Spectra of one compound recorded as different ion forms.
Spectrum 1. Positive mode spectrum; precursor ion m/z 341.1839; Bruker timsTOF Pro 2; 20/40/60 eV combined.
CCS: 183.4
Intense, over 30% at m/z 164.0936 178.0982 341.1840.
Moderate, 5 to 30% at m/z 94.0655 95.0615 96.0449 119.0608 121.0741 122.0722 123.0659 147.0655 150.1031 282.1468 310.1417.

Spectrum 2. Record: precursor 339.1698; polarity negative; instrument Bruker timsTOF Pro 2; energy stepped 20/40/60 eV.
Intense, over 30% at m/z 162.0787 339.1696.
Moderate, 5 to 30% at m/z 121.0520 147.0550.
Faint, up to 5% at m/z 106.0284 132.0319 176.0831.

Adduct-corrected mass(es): 340.1766 from 341.1839 as [M+H]+, 340.1771 from 339.1698 as [M-H]-.
Question: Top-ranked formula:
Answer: C16H20N8O
Question: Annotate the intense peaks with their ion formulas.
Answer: from the [M+H]+ precursor, 310.1417 C15H16N7O+, 178.0982 C9H12N3O+, 164.0936 C7H10N5+, 150.1031 C8H12N3+, 147.0655 C7H7N4+
Question: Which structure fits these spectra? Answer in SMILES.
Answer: c12cnn(C)c1nc(C)nc2NC1CC(=O)N(C)C1c1ccnn1C
